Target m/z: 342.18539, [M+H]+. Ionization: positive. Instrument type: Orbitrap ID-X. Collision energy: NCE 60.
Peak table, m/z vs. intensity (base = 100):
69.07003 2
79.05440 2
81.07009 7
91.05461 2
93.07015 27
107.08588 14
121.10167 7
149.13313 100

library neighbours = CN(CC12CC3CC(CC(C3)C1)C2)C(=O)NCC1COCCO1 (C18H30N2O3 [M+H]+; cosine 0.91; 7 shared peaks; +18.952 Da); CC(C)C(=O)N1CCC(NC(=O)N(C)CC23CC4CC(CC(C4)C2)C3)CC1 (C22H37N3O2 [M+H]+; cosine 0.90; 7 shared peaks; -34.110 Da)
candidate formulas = C9H27N9OS2 (+0.3 ppm), C16H27N3O3S (+2.3 ppm), C15H29ClFNO4 (+3.5 ppm), C19H23F4N (+4.3 ppm), C11H28ClN7OS (+4.9 ppm); 21 CHNOPSFCl formulas within 5 ppm
formula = C16H27N3O3S
precursor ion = C16H28N3O3S+
rdbe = 5
name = 4-(3-methyladamantane-1-carbonyl)piperazine-1-sulfonamide
smiles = CC12CC3CC(C1)CC(C(=O)N1CCN(S(N)(=O)=O)CC1)(C3)C2
